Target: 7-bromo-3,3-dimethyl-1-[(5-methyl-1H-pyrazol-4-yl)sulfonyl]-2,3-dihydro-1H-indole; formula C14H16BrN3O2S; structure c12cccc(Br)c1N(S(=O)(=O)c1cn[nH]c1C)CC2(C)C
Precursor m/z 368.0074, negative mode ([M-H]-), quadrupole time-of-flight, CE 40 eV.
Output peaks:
80.0381: 767 / 96.0330: 203 / 143.9999: 999
